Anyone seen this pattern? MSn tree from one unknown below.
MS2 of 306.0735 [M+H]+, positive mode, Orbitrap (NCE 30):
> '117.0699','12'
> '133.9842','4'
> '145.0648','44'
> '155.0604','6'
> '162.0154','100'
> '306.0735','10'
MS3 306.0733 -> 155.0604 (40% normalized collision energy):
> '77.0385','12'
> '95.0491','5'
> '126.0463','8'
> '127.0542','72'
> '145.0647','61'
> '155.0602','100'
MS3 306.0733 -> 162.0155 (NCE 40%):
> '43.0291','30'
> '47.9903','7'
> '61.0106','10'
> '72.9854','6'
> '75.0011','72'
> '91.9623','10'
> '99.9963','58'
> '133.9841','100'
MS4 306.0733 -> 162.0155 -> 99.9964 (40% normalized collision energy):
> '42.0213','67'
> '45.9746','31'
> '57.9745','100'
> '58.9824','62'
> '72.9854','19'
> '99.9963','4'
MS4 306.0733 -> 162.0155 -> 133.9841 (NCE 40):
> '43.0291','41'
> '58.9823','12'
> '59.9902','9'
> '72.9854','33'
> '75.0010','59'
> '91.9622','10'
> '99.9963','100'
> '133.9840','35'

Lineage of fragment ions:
C14H16N3OS2+ -(C10H8O)-> C4H8N3S2+ -(C2H6S)-> C2H2N3S+
C14H16N3OS2+ -(C10H8O)-> C4H8N3S2+ -(C2H4)-> C2H4N3S2+
Formula	C14H15N3OS2
Smiles	CCSc1nnc(NC(=O)C2CC2c2ccccc2)s1
Name	N-[5-(ethylsulfanyl)-1,3,4-thiadiazol-2-yl]-2-phenylcyclopropanecarboxamide
